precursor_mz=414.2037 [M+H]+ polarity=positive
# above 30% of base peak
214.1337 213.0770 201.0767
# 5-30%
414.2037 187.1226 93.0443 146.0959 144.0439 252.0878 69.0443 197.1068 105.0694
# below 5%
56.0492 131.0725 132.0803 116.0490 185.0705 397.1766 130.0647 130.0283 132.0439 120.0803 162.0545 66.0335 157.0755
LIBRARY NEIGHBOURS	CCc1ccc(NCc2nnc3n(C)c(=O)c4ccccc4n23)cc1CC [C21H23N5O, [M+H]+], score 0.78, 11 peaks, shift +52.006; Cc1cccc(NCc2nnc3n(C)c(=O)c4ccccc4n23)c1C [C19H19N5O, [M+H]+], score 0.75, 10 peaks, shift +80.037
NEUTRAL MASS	413.1964
FORMULA	C23H23N7O
FRAGMENTS	214.1337 C13H16N3+, 213.0770 C11H9N4O+, 201.0767 C10H9N4O+, 187.1226 C12H15N2+, 93.0443 C5H5N2+
SMILES	Cc1ccc(C)c(-n2ncc(NCc3nnc4n(C)c(=O)c5ccccc5n34)c2C)c1
INSTRUMENT	Orbitrap ID-X
COLLISION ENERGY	NCE 20/30/60 merged
